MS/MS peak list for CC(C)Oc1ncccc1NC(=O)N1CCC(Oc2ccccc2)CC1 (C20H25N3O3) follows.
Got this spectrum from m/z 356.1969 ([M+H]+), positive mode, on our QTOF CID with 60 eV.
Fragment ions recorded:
S (> 30 %):
119.0247 137.0354
M (5–30 %):
77.0395 81.0457 84.0815 91.0297 107.0499 109.0405
